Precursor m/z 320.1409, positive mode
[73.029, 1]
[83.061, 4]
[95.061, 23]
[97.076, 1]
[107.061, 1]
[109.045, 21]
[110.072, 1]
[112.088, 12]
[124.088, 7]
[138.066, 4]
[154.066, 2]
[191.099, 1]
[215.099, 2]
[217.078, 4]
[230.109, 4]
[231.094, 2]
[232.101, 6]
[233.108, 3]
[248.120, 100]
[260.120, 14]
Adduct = [M+H]+
Formula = C16H18FN3O3
Diagnostic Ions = 109.045 = fluorobenzyl
Smiles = Cc1nn(CCC(=O)O)c(C)c1NC(=O)Cc1cccc(F)c1
Instrument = Bruker timsTOF Pro 2
Collision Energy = 40 eV
Ccs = 178.2
